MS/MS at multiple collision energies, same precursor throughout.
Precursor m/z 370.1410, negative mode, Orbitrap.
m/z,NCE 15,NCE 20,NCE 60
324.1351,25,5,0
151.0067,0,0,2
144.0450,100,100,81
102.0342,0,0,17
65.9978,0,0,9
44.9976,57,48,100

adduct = [M+HCOO]-
fragments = 324.1351 C18H18N3O3-; 144.0450 C9H6NO-; 102.0342 C7H4N-
formula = C18H19N3O3
smiles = Cn1cccc1C(O)CCNC(=O)c1cc(-c2ccccc2)on1
